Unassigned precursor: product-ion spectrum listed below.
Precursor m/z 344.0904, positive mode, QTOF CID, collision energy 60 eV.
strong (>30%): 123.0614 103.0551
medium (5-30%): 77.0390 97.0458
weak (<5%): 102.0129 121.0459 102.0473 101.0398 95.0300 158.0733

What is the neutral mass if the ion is [M+H]+? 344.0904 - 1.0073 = 343.0831 Da.
86 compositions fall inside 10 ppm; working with C14H18FN3O2S2 (+2.0 ppm; RDBE 7).
Candidate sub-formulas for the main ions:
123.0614 C8H8F+, loss of C6H11N3O2S2
102.0129 C2H4N3S+, loss of C12H15FO2S
97.0458 C6H6F+, loss of C8H13N3O2S2
77.0390 C6H5+, loss of C8H14FN3O2S2; phenyl
Candidate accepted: Cc1ccc(CS(=O)(=O)Nc2nnc(C(C)(C)C)s2)cc1F, C14H18FN3O2S2.
